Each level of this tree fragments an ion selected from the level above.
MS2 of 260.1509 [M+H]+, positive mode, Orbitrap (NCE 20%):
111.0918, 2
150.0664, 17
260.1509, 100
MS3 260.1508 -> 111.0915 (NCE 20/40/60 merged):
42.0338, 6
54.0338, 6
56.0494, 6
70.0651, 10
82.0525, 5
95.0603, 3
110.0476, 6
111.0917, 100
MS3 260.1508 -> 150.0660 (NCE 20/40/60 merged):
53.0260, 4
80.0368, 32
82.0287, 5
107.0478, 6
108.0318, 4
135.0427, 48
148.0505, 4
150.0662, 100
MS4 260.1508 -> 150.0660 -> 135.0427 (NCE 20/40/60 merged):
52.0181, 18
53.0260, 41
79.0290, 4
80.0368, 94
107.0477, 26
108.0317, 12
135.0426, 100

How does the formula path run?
C13H18N5O+ -(C7H7N3O)-> C6H11N2+
C13H18N5O+ -(C6H10N2)-> C7H8N3O+ -(CH3)-> C6H5N3O+
1. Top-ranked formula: C13H17N5O
2. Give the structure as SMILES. CNc1ccc(NC(=O)c2c(C)nn(C)c2C)cn1
